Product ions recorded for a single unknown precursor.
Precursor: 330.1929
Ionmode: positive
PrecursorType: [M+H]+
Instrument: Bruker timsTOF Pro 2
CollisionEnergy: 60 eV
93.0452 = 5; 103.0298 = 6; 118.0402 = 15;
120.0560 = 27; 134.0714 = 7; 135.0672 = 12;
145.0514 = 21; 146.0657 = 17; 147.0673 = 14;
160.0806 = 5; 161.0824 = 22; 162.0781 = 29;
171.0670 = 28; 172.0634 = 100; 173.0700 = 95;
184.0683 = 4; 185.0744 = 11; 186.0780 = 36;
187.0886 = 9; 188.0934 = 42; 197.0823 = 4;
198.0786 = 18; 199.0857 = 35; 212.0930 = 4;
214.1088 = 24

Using [M+H]+, the arithmetic 330.1929 - 1.0073 gives 329.1856 Da for M.
10 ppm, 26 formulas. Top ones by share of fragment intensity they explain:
C17H23N5O2 +1.4 ppm, 96%
C14H24FN5O3 -2.1 ppm, 72%
C15H28N3O3P -3.7 ppm, 69%
C16H28ClN3O2 -4.2 ppm, 65%
Final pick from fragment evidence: C17H23N5O2, at +1.4 ppm, RDBE 9.
Fragment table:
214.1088 C11H12N5+, loss of C6H12O2
188.0934 C9H10N5+, loss of C8H14O2
186.0780 C9H8N5+, loss of C8H16O2
171.0670 C9H7N4+, loss of C8H17NO2
162.0781 C7H8N5+, loss of C10H16O2
Observed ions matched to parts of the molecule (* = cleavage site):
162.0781 *Nc1nc2cccnc2nc1N*
Output: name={3-[(3-{[3-(hydroxymethyl)cyclobutyl]amino}pyrido[2,3-b]pyrazin-2-yl)amino]cyclobutyl}methanol; formula=C17H23N5O2; smiles=c12ncccc1nc(NC1CC(CO)C1)c(NC1CC(CO)C1)n2
